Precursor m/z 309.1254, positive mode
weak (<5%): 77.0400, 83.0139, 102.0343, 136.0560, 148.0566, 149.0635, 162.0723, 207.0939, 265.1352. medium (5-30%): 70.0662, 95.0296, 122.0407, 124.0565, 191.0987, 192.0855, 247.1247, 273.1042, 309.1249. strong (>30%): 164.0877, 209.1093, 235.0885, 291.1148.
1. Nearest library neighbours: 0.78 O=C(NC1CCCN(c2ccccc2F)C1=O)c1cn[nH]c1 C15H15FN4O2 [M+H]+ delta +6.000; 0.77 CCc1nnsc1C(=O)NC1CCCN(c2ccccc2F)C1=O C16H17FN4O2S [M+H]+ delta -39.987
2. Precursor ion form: [M+H]+
3. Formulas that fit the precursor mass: C10H21ClN6OS (-1.6 ppm), C15H17FN2O4 (+2.9 ppm), C13H22F2N2S2 (-3.6 ppm), C15H20N2O3S (-4.3 ppm), C15H18ClFN4 (-7.4 ppm); 44 CHNOPSFCl formulas within 10 ppm
4. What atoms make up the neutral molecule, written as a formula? C15H17FN2O4
5. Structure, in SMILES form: CC(C(=O)O)C(=O)NC1CCCN(c2ccccc2F)C1=O
6. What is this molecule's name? 2-{[1-(2-fluorophenyl)-2-oxopiperidin-3-yl]carbamoyl}-2-methylacetic acid
7. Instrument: Bruker timsTOF Pro 2
8. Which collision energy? 20/40/60 eV combined
